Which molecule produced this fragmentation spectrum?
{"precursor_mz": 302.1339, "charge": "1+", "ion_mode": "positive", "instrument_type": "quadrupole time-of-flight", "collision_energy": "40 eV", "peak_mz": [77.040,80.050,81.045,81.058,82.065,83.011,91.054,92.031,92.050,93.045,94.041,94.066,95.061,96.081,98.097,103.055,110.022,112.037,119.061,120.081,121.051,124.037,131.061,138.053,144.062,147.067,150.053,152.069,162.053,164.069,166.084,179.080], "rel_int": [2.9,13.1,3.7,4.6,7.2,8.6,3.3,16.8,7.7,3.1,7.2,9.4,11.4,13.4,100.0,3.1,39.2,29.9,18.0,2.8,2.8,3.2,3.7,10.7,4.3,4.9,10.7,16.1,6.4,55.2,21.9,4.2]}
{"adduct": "[M+H]+", "formula": "C11H14F3N7", "groups": "tertiary amine; aniline nitrogen; pyrrolidine; trifluoromethyl", "name": "N-{[1-(2,2,2-trifluoroethyl)pyrrolidin-3-yl]methyl}-[1,2,3,4]tetrazolo[1,5-b]pyridazin-6-amine", "smiles": "FC(F)(F)CN1CCC(CNc2ccc3nnnn3n2)C1"}
